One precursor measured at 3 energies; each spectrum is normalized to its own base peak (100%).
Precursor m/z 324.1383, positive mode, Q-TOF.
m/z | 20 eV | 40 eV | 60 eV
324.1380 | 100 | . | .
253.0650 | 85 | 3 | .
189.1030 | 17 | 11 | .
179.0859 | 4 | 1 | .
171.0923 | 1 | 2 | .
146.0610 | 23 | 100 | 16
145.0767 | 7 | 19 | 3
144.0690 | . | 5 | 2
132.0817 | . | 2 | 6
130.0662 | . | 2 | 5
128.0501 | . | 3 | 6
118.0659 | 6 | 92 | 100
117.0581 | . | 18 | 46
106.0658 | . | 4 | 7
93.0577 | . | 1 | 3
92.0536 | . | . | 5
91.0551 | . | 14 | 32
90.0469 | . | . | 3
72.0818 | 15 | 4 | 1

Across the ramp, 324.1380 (C15H22N3O3S+) is the base peak at the low end and 118.0659 (C8H8N+) at the high end.
1. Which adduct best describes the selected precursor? [M+H]+
2. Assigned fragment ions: 253.0650 C11H13N2O3S+, 189.1030 C11H13N2O+, 146.0610 C9H8NO+, 145.0767 C9H9N2+, 118.0659 C8H8N+, 117.0581 C8H7N+, 91.0551 C7H7+, 72.0818 C4H10N+
3. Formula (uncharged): C15H21N3O3S
4. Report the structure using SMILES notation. c1ccncc1C1CC1C(=O)NCCS(=O)(=O)N1CCCC1
